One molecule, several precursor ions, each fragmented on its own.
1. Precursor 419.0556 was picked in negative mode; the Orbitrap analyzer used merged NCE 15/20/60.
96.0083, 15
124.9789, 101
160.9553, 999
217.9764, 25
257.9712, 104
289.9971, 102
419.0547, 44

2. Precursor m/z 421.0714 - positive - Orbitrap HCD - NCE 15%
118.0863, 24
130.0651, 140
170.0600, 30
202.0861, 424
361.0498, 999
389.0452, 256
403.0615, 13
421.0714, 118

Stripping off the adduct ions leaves 420.0629 from 419.0556 as [M-H]-, 420.0641 from 421.0714 as [M+H]+.
{"formula": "C20H18Cl2N2O4", "fragments": "from the [M-H]- precursor, 289.9971 C11H10Cl2NO4-, 257.9712 C10H6Cl2NO3-, 160.9553 C6H3Cl2O-, 124.9789 C6H2ClO-", "smiles": "COC(=O)C(Cc1c[nH]c2ccccc12)NC(=O)COc1ccc(Cl)cc1Cl"}
